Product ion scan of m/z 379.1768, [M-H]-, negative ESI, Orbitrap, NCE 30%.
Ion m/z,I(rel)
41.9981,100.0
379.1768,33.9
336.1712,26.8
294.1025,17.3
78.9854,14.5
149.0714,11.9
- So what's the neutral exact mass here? 380.1848
- What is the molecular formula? C21H24N4O3
- SMILES: NC(=O)NCc1ccc(C(=O)NCC2CC(=O)N(Cc3ccccc3)C2)cc1
